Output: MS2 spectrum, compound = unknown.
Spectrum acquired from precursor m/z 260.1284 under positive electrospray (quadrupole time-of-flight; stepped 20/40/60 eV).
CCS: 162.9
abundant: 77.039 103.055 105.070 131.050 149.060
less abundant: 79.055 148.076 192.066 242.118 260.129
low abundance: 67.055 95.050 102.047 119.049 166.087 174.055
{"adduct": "[M+H]+", "fragments": "149.060 C9H9O2+; 131.050 C9H7O+; 105.070 C8H9+; 103.055 C8H7+; 77.039 C6H5+", "diagnostic_ions": "77.039 = phenyl", "formula": "C15H17NO3", "groups": "carboxylic acid, amide, benzene ring", "smiles": "O=C(O)c1ccc(CCNC(=O)C2CC=CC2)cc1"}
